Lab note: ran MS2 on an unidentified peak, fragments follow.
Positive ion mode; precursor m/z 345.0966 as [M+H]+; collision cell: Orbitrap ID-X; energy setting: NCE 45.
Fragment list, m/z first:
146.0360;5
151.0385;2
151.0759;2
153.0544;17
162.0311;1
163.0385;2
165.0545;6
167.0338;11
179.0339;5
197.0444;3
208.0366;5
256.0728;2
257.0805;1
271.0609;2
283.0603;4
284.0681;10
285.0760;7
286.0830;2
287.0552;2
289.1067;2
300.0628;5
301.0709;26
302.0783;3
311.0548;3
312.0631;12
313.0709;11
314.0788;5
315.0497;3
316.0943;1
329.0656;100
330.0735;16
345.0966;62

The [M+H]+ assignment implies a neutral mass of 345.0966 - 1.0073 = 344.0893 Da.
Considering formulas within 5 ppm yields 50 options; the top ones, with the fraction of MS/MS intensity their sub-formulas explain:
C16H18F2O4S -0.2 ppm, 99%
C18H16O7 -0.8 ppm, 98%
C9H18FN4O7P -1.1 ppm, 91%
C9H18F2N6O2S2 -2.2 ppm, 98%
C11H16N6O5S -2.8 ppm, 97%
Candidate C18H16O7 preferred (-0.8 ppm, RDBE 11); candidates such as C16H18F2O4S achieve the same coverage only with more heteroatom kinds.
Breaking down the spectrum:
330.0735 C17H14O7+, loss of a methyl radical (CH3)
329.0656 C17H13O7+, loss of CH4
313.0709 C17H13O6+, loss of methanol (CH4O)
312.0631 C17H12O6+, loss of CH5O
301.0709 C16H13O6+, loss of C2H4O
285.0760 C16H13O5+, loss of C2H4O2
284.0681 C16H12O5+, loss of C2H5O2
167.0338 C8H7O4+, loss of C10H10O3
165.0545 C9H9O3+, loss of C9H8O4
Anyone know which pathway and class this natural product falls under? Shikimates and Phenylpropanoids; Flavonoids; Flavonols
Which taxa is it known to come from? Dasiphora fruticosa
Our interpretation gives Quercetin 3',4',7-trimethyl ether (C18H16O7): COc1cc(O)c2c(=O)c(O)c(-c3ccc(OC)c(OC)c3)oc2c1
